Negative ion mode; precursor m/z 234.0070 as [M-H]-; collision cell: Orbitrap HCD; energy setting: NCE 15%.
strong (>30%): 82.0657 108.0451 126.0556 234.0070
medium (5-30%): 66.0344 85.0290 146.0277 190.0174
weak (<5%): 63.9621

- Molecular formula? C7H9NO6S
- Elucidated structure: NC1(C(=O)O)CS(=O)(=O)C2C(C(=O)O)C21
